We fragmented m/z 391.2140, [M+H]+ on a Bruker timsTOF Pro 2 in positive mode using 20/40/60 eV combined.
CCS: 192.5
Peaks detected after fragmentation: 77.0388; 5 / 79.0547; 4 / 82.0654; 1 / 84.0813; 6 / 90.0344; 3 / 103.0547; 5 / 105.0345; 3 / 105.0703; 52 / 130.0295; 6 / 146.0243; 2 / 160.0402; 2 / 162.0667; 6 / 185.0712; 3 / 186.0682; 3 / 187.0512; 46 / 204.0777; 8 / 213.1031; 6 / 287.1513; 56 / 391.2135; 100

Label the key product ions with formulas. 287.1513 C15H19N4O2+, 213.1031 C13H13N2O+, 204.0777 C10H10N3O2+, 187.0512 C10H7N2O2+, 162.0667 C8H8N3O+, 130.0295 C8H4NO+, 105.0703 C8H9+, 84.0813 C5H10N+
If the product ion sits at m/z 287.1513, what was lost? C8H8
Formula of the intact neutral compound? C23H26N4O2
List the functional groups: amide, tertiary amine, benzene ring, piperidine
In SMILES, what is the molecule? Cc1nnc(-c2ccccc2C(=O)NC2CCN(C(C)c3ccccc3)CC2)o1
Can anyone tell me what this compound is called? 2-(5-methyl-1,3,4-oxadiazol-2-yl)-N-[1-(1-phenylethyl)piperidin-4-yl]benzamide
